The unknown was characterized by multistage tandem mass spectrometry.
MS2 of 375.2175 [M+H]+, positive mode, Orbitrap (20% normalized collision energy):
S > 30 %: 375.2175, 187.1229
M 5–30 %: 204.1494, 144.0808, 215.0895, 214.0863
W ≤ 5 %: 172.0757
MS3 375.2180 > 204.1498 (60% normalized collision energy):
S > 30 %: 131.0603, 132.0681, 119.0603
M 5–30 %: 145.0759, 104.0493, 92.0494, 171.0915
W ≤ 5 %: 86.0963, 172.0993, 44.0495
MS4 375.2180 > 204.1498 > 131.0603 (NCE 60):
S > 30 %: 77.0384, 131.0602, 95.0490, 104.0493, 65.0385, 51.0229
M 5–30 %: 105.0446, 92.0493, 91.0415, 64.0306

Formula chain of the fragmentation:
C23H27N4O+ -(C11H9NO)-> C12H18N3+ -(C4H11N)-> C8H7N2+
{"formula": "C23H26N4O", "smiles": "CC(C)CC(NC(=O)Cc1cn(C)c2ccccc12)c1nc2ccccc2[nH]1"}
